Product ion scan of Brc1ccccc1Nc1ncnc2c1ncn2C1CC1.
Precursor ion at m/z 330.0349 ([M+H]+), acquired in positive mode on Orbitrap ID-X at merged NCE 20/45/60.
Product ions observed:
**ABUNDANT (over 30%)** 250.1085 [C14H12N5+]	330.0347 [C14H13BrN5+]
**LESS ABUNDANT (5 to 30%)** 210.0774 [C11H8N5+]	251.1162 [C14H13N5+]
**LOW ABUNDANCE (up to 5%)** 209.0695 [C11H7N5+]	222.0775 [C12H8N5+]
